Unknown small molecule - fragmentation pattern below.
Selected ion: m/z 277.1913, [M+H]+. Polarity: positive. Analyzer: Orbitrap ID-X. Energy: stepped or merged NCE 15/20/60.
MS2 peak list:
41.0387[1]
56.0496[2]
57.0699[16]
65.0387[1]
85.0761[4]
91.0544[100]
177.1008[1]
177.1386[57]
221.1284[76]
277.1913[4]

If [M+H]+ is correct, the neutral compound is 277.1913 - 1.0073 = 276.1840 Da.
4 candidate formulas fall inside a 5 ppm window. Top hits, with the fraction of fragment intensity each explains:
C16H24N2O2 +0.9 ppm, 99%
C9H24N8S -1.6 ppm, 39%
C11H25ClN6 +4.0 ppm, 38%
m/z 177.1386 fits C11H17N2+ from C16H24N2O2 but has no sub-formula in C9H24N8S.
best_formula=C16H24N2O2 ppm_error=+0.9 rdbe=6
Fragment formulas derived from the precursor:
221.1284 C12H17N2O2+, loss of butene (C4H8)
177.1386 C11H17N2+, loss of a Boc group, as isobutene + CO2 (C5H8O2)
91.0544 C7H7+, loss of C9H18N2O2; benzyl/tropylium
85.0761 C4H9N2+, loss of C12H16O2
57.0699 C4H9+, loss of C12H16N2O2; butyl cation
Fragment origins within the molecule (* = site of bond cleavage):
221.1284 *OC(=O)N1CCN(Cc2ccccc2)CC1
177.1386 *N1CCN(Cc2ccccc2)CC1
91.0544 *Cc1ccccc1
85.0761 *N1CCN(*)CC1
The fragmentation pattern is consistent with CC(C)(C)OC(=O)N1CCN(Cc2ccccc2)CC1, formula C16H24N2O2.
